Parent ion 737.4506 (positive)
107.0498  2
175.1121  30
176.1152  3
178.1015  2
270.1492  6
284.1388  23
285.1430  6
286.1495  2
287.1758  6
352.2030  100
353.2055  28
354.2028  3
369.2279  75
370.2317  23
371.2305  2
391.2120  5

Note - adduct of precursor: [2M+H]+
Neutral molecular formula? C21H28N4O2
Which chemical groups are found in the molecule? lactam; secondary amine; benzene ring; pyrazole
Predicted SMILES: c1(CNC2CCC(=O)NC2c2cnn(C)c2)cccc(OC2CCCC2)c1
MS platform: Bruker timsTOF Pro 2
Collision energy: 40 eV
Collision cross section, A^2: 274.3
